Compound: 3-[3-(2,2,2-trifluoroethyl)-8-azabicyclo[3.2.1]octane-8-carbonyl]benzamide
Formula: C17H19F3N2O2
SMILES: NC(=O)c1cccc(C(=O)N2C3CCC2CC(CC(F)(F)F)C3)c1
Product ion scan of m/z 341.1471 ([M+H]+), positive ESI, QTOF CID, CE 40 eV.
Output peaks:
strong (>30%): 148.0398 [C8H6NO2+] 165.0663 [C8H9N2O2+] 177.0889 [C9H12F3+] 341.1470 [C17H20F3N2O2+]
medium (5-30%): 92.0499 [C6H6N+] 93.0708 105.0336 [C7H5O+] 113.0765 120.0452 122.0604 [C7H8NO+] 149.0577 [C7H8F3+] 324.1205 [C17H17F3NO2+]
weak (<5%): 79.0543 [C6H7+] 103.0179 [C7H3O+] 137.0763 [C9H10F+] 157.0823 [C9H11F2+]
